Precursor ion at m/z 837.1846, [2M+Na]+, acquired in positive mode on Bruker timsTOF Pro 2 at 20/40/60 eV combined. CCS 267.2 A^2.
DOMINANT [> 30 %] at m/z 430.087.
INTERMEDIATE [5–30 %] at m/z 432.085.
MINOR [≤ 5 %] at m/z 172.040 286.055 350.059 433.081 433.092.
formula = C18H21N3O4S2
smiles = CN(C)S(=O)(=O)CCCSc1nc2ccccc2c(=O)n1Cc1ccco1
